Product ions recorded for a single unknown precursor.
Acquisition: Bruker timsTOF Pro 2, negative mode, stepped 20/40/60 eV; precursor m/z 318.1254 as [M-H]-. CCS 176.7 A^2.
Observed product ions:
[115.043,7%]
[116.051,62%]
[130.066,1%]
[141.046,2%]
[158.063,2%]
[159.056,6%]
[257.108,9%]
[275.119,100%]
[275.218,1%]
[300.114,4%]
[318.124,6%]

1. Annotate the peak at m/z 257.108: C18H13N2-
2. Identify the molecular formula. C19H17N3O2
3. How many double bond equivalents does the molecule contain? 13
4. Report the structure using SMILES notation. NC(=O)C1c2ccccc2CCN1C(=O)c1cc2ccccc2[nH]1
